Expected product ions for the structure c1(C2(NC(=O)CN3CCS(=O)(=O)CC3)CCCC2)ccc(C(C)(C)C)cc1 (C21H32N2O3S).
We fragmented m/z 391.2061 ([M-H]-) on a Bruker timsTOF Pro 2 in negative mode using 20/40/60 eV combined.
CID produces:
strong (>30%): 391.206 273.198 299.213
medium (5-30%): 327.244 78.986
weak (<5%): 63.963 285.193
